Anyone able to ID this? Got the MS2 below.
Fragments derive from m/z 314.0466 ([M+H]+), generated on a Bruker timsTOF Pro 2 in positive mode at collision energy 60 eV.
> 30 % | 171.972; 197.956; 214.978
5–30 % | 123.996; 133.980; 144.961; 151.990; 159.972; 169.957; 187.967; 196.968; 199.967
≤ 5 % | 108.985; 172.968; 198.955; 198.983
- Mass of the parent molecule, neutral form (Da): 313.0385
- Ion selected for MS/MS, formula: C13H14Cl2N3O2+
- Product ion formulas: 214.978 C8H5Cl2N2O+; 198.983 C8H5Cl2N2+; 196.968 C8H3Cl2N2+
- Interpret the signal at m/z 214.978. C8H5Cl2N2O+
- What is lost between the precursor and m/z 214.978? C5H9NO
- What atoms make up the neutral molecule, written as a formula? C13H13Cl2N3O2
- Unsaturation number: 8
- Moieties: amide; benzene ring; pyrimidine; aryl chloride
- Annotation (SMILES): CC(C)NC(=O)Cn1cnc2c(Cl)cc(Cl)cc2c1=O
